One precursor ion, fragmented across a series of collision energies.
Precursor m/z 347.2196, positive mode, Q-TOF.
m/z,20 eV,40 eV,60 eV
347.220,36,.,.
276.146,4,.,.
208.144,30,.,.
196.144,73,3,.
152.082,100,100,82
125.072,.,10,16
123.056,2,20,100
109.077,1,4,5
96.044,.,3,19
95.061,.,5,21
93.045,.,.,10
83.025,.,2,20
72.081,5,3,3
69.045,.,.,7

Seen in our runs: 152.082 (C7H10N3O+) tops the low-energy scan, 123.056 (C6H7N2O+) tops the high-energy scan.
{"adduct": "[M+H]+", "fragments": "208.144 C11H18N3O+, 196.144 C10H18N3O+, 152.082 C7H10N3O+, 125.072 C6H9N2O+, 123.056 C6H7N2O+, 95.061 C5H7N2+, 93.045 C5H5N2+", "formula": "C17H26N6O2", "smiles": "CCN1CCOC(CNc2nc(C)cc(OC)n2)C1c1cnn(C)c1"}
